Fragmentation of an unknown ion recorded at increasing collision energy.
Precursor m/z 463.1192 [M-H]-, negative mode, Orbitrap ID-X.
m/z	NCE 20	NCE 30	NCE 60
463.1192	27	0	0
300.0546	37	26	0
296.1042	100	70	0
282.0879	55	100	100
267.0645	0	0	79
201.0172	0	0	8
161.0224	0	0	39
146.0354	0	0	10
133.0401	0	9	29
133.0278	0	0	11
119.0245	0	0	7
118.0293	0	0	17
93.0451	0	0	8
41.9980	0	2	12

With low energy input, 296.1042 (C16H14N3O3-) is the prominent product ion; with high energy input, 282.0879 (C15H12N3O3-) is.
1. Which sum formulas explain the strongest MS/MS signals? 296.1042 C16H14N3O3-; 282.0879 C15H12N3O3-; 146.0354 C7H4N3O-; 41.9980 CNO-
2. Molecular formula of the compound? C24H21ClN4O4
3. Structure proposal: COc1ccc(Cn2c(=O)c3ncccc3n(CC(=O)NCc3ccccc3Cl)c2=O)cc1
